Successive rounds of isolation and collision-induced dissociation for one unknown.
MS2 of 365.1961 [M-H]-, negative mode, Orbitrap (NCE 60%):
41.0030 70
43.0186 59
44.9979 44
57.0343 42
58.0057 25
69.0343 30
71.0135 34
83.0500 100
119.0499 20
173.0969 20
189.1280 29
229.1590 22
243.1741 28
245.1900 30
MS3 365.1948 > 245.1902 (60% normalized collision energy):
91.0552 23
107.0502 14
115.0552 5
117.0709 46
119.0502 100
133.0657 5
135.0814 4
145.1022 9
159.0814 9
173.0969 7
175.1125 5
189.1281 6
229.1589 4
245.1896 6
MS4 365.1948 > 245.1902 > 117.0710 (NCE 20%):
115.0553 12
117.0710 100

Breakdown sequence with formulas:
C20H29O6- -(C3H4O5)-> C17H25O- -(C8H16O)-> C9H9-
FORMULA	C20H30O6
CLASS	Furanones
NAME	challenge-230
SMILES	C12(C)CCC(C)C(C)(CCC3=CC(O)OC3=O)C1CC(O)C(O)C21CO1
